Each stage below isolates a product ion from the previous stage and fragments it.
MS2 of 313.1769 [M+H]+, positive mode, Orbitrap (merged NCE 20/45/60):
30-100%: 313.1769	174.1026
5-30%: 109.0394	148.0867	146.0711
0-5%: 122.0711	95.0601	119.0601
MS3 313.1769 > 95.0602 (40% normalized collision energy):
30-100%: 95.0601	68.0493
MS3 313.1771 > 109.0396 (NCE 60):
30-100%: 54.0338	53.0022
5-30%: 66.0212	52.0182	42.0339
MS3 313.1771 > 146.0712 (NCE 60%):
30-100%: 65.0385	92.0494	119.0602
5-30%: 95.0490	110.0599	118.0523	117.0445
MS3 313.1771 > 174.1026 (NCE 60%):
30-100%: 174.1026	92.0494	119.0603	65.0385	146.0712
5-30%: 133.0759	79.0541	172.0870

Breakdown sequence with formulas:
C16H21N6O+ -(C11H14N4O)-> C5H7N2+
C16H21N6O+ -(C11H16N4)-> C5H5N2O+
C16H21N6O+ -(C8H13N3O)-> C8H8N3+
C16H21N6O+ -(C6H9N3O)-> C10H12N3+
- Which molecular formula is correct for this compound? C16H20N6O
- Resolved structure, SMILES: CN(C(=O)c1ccnn1C)C1CN(c2cc3c(nn2)CCC3)C1
